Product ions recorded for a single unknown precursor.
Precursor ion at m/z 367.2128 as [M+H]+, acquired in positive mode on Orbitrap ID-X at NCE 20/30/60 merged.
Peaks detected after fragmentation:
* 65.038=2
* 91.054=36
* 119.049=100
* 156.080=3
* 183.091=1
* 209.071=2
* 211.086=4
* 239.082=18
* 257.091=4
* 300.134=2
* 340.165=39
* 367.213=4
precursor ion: C21H27N4O2+
formula: C21H26N4O2
groups: amide; aniline nitrogen; benzene ring; pyridine; piperidine
smiles: CCNC(=O)c1ccc(NCc2cccc(C(=O)N3CCCCC3)c2)nc1
